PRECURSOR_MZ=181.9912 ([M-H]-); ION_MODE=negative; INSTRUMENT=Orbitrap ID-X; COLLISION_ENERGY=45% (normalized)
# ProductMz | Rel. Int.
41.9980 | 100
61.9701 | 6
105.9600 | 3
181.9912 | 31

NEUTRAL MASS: 182.9990
CANDIDATE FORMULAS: C5H7F2NS2 (-1.8 ppm), C7H5NO3S (-2.9 ppm), C4H3F2NO5 (+3.0 ppm)
FORMULA: C7H5NO3S
FRAGMENTS: 105.9600 CNO3S-, 61.9701 NOS-, 41.9980 CNO-
CLASS: Organoheterocyclic compounds > Benzothiazoles
NAME: saccharin
SMILES: O=C1NS(=O)(=O)c2ccccc21
